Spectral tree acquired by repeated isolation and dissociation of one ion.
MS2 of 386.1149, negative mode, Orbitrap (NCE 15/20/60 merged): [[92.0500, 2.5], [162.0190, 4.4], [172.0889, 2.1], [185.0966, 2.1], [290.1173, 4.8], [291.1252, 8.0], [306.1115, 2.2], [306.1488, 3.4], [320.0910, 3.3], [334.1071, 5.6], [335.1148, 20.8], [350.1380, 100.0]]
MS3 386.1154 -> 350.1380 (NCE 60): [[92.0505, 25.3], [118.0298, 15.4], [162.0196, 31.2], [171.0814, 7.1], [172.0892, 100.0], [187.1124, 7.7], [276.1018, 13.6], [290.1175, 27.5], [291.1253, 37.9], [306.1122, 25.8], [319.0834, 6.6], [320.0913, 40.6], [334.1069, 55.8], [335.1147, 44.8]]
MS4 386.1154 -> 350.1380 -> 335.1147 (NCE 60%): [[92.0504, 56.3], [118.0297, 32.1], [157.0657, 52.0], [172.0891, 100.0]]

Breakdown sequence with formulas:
C21H21ClNO4- -(ClH)-> C21H20NO4- -(CH3)-> C20H17NO4-
{"adduct": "[M+Cl]-", "formula": "C21H21NO4", "class": "Anilides", "smiles": "CC1(C)C(=O)C(C)(C)c2cc(C(=O)Nc3ccc(C(=O)O)cc3)ccc21"}
